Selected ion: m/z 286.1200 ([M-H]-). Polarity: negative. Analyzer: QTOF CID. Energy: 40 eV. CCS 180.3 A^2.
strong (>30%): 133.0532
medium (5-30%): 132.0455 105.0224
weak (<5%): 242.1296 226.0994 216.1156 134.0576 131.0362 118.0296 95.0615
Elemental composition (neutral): C15H17N3O3
Composition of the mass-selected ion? C15H16N3O3-
Assign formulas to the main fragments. 242.1296 C14H16N3O-; 216.1156 C12H14N3O-; 133.0532 C8H7NO-; 132.0455 C8H6NO-; 105.0224 C6H3NO-
What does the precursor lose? CO2 (carbon dioxide) to 242.1296
Unsaturation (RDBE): 9
functional_groups: carboxylic acid; aniline nitrogen; benzene ring; pyrazole
Annotated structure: Cc1cc(CN2CCOc3c(C(=O)O)cccc32)n(C)n1
